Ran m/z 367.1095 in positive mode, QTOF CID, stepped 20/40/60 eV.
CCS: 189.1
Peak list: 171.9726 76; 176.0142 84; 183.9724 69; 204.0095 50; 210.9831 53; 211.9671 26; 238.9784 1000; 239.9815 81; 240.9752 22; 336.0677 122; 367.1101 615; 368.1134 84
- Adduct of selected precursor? [M+H]+
- So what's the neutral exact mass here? 366.1014
- Identify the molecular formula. C17H20Cl2N4O
- Which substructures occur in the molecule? amide, secondary amine, benzene ring, piperidine, pyrazole, aryl chloride
- Putative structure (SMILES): CNCC1CCCN(C(=O)c2cnn(-c3ccc(Cl)cc3Cl)c2)C1
